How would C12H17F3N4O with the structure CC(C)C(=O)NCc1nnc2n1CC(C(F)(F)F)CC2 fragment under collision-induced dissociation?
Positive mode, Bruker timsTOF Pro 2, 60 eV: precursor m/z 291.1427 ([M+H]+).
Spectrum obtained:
picco 77.020: 9
picco 78.034: 4
picco 80.049: 5
picco 82.040: 13
picco 83.029: 13
picco 96.056: 6
picco 98.040: 4
picco 103.036: 44
picco 105.045: 11
picco 109.045: 3
picco 110.040: 6
picco 122.071: 7
picco 125.051: 4
picco 130.047: 35
picco 132.056: 20
picco 152.062: 31
picco 172.069: 21
picco 176.069: 3
picco 192.075: 100
picco 204.074: 38
